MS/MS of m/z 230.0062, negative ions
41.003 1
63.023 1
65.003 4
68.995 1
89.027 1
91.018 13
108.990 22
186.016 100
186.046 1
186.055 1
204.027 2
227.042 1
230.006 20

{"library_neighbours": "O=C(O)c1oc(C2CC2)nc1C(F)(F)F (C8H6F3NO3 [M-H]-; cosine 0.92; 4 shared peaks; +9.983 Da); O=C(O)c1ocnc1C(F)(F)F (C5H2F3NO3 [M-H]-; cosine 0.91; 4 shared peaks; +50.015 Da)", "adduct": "[M-H]-", "formula": "C9H4F3NO3", "neutral_losses": "CO2 (carbon dioxide) to 186.016", "smiles": "O=C(O)c1ccc2nc(C(F)(F)F)oc2c1", "name": "2-(Trifluoromethyl)-1,3-benzoxazole-6-carboxylic acid", "instrument": "Orbitrap ID-X", "collision_energy": "NCE 20/30/60 merged"}
